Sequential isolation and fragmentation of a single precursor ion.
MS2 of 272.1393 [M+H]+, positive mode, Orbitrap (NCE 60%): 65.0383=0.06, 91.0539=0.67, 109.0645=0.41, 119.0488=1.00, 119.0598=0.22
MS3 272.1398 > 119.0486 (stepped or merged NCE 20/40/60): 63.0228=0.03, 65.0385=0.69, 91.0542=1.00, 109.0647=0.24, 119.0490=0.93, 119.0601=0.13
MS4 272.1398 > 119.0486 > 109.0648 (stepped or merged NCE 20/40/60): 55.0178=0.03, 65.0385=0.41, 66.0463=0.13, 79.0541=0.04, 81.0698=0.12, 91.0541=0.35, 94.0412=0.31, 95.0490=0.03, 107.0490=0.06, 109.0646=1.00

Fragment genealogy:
C15H18N3O2+ -(C7H11N3O)-> C8H7O+
Formula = C15H17N3O2
Smiles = Cc1ccc(C(=O)N2CCC(c3cc(O)[nH]n3)C2)cc1
